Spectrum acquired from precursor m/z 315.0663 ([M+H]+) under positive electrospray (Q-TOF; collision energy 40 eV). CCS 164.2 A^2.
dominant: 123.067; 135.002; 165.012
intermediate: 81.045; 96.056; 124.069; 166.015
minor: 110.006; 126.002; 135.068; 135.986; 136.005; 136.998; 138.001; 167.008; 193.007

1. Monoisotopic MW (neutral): 314.0586
2. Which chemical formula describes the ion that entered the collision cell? C13H11N6O2S+
3. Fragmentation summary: 165.012 C7H5N2OS+; 135.002 C6H3N2S+; 123.067 C5H7N4+; 81.045 C4H5N2+
4. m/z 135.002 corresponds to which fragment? C6H3N2S+
5. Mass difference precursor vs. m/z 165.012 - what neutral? C6H6N4O
6. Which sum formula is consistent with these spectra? C13H10N6O2S
7. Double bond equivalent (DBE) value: 12
8. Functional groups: thiophene, pyrazole, pyrimidine
9. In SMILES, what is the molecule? c1ccn(Cc2noc(Cn3cnc4sccc4c3=O)n2)n1
